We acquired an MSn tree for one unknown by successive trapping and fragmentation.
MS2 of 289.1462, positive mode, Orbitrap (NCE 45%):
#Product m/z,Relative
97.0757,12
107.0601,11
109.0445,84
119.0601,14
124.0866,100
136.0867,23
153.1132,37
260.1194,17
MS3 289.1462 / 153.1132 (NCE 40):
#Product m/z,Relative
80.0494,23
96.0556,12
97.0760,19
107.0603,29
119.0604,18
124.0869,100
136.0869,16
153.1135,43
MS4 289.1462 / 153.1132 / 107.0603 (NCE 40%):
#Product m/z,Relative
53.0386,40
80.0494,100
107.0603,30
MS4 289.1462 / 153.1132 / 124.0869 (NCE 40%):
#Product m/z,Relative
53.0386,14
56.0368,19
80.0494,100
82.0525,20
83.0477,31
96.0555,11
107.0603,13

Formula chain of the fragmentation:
C15H18FN4O+, minus C8H5FO gives C7H13N4+, minus CH6N2 gives C6H7N2+
C15H18FN4O+, minus C8H5FO gives C7H13N4+, minus CH3N gives C6H10N3+
ADDUCT: [M+H]+
FORMULA: C15H17FN4O
NAME: 2-(3-fluorophenyl)-N-[5-(pyrrolidin-3-yl)-1H-pyrazol-4-yl]acetamide
SMILES: O=C(Cc1cccc(F)c1)Nc1cn[nH]c1C1CCNC1
